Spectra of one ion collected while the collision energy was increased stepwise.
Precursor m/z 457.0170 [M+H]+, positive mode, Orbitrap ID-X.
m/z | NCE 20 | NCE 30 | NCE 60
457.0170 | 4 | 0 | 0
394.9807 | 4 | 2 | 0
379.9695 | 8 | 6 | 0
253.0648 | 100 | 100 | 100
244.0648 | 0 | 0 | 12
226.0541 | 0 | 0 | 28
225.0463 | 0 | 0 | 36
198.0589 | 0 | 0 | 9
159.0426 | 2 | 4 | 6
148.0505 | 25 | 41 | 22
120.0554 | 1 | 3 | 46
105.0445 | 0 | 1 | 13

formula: C16H14FIN4O3
smiles: O=C(NOCCO)c1ccc2cncn2c1Nc1ccc(I)cc1F
